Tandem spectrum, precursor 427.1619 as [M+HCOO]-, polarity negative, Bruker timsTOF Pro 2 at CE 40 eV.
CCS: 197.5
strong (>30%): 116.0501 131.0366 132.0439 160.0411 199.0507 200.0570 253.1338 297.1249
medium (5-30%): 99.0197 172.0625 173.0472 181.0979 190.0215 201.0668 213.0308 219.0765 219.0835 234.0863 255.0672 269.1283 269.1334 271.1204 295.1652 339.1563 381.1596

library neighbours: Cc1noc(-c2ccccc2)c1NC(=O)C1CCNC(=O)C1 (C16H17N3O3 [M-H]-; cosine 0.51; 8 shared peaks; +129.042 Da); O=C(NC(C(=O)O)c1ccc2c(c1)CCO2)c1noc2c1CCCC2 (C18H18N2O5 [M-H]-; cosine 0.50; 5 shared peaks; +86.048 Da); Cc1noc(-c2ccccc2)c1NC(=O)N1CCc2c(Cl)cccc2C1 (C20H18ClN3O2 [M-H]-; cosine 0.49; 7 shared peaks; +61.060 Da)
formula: C20H22N4O4
fragments: 297.1249 C17H17N2O3-, 199.0507 C11H7N2O2-, 132.0439 C8H6NO-
groups: imide; urea; benzene ring; piperazine
smiles: Cc1noc(-c2ccccc2)c1NC(=O)N1CC(=O)NC(=O)C12CCCCC2
